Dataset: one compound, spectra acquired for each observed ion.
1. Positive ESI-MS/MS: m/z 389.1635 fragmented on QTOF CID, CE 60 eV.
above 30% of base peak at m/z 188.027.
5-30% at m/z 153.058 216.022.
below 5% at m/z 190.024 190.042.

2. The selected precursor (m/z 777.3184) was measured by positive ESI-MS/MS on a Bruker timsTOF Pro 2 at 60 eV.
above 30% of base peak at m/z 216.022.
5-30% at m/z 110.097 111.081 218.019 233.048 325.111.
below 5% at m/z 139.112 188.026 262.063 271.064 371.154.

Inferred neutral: 388.1562 from 389.1635 as [M+H]+; 388.1556 from 777.3184 as [2M+H]+
Formula: C21H25ClN2O3
Fragments: from the [2M+H]+ precursor, 325.111 C19H18ClN2O+; 233.048 C12H10ClN2O+; 216.022 C12H7ClNO+; 111.081 C7H11O+; 110.097 C7H12N+
Smiles: CCOC1CC(O)(CNC(=O)c2cc(-c3ccccn3)ccc2Cl)C1(C)C
